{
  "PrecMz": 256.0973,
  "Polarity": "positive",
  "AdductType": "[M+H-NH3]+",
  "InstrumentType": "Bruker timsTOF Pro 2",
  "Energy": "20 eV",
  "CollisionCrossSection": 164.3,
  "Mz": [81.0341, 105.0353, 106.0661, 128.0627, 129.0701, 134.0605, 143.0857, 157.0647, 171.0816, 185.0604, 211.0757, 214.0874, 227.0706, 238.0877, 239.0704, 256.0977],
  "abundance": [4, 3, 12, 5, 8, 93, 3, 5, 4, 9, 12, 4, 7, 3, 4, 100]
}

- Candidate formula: C15H16N2O3
- Fragment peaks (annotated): 239.0704 C15H11O3+, 211.0757 C14H11O2+, 134.0605 C8H8NO+, 106.0661 C7H8N+, 105.0353 C7H5O+, 81.0341 C5H5O+
- Suggested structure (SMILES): NC(=O)c1cccc(CNC(=O)CCc2ccco2)c1
